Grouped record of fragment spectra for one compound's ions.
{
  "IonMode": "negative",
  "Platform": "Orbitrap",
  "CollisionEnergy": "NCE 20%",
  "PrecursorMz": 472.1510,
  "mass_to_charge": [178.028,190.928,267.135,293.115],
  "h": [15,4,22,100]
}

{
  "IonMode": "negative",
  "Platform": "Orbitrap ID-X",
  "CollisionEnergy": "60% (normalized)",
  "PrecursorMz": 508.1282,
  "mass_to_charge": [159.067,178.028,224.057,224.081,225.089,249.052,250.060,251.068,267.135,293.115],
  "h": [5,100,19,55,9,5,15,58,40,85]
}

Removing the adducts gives 473.1583 from 472.1510 as [M-H]-; 473.1588 from 508.1282 as [M+Cl]-.
Formula	C22H19F4N7O
Fragments	from the [M+Cl]- precursor, 267.135 C14H15N6-, 225.089 C11H9N6-, 159.067 C8H7N4-
Class	Azoles / Pyrazoles
Smiles	CC(C)n1nc(-c2ccc(NC(=O)Nc3cc(C(F)(F)F)ccc3F)cc2)c2c(N)ncnc21
Name	AD80
